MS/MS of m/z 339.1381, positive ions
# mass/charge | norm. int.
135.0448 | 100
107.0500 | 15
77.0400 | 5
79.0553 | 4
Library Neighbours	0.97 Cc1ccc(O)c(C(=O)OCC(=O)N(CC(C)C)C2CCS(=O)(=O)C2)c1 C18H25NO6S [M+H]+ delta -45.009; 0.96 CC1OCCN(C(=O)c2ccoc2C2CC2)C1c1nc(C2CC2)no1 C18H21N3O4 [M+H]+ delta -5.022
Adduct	[M+H]+
Neutral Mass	338.1300
Formula	C16H22N2O4S
Fragments	135.0448 C8H7O2+; 107.0500 C7H7O+; 79.0553 C6H7+; 77.0400 C6H5+
Diagnostic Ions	77.0400 = phenyl
Smiles	Cc1ccc(C(=O)N2CCCC(N3CCCS3(=O)=O)C2)cc1O
Instrument	Bruker timsTOF Pro 2
Collision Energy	40 eV
Ccs	175.5
